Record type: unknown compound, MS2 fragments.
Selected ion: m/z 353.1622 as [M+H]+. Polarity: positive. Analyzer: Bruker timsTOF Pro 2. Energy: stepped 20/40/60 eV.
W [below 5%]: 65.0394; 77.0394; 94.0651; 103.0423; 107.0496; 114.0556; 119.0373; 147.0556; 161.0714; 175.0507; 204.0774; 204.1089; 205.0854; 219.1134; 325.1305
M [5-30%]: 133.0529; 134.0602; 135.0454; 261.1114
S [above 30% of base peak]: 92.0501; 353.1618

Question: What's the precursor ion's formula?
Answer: C19H21N4O3+
Question: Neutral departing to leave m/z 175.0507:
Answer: C10H14N2O
Question: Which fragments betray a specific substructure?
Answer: 77.0394 = phenyl
Question: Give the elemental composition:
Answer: C19H20N4O3
Question: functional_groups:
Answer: methoxy, aniline nitrogen, benzene ring, pyridine, pyrrolidine
Question: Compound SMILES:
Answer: c1cc(-c2nnc(N3CCC(OCc4cccnc4)C3)o2)ccc1OC
